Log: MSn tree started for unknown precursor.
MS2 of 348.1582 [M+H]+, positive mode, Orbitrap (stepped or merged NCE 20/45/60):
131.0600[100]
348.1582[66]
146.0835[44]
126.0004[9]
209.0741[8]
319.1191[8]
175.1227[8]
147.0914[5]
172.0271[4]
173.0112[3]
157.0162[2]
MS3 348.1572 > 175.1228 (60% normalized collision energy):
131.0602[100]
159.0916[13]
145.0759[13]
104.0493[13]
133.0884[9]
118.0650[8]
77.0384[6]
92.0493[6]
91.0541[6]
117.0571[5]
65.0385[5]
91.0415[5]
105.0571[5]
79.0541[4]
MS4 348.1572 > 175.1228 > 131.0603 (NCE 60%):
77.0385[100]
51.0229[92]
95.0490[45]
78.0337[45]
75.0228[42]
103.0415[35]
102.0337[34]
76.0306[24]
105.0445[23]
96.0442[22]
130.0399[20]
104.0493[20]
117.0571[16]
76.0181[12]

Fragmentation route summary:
C17H23ClN5O+ -(C6H8ClN3O)-> C11H15N2+ -(C3H8)-> C8H7N2+
Give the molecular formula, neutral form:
C17H22ClN5O
Library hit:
4-chloro-N'-[4-(diethylamino)benzylidene]-1,3-dimethyl-1H-pyrazole-5-carbohydrazide
Proposed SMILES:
CCN(CC)c1ccc(C=NNC(=O)c2c(Cl)c(C)nn2C)cc1
